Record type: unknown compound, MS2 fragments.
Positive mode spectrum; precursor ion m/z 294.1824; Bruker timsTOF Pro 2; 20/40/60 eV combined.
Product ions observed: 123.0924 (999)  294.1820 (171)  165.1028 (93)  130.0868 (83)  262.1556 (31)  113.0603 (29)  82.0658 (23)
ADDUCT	[M+H]+
PRECURSOR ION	C15H24N3O3+
FRAGMENTS	165.1028 C9H13N2O+, 130.0868 C6H12NO2+, 123.0924 C7H11N2+
FORMULA	C15H23N3O3
GROUPS	ester; amide; methoxy; pyrazole
SMILES	COC(=O)C1(CNC(=O)CC(C)c2c(C)n[nH]c2C)CC1
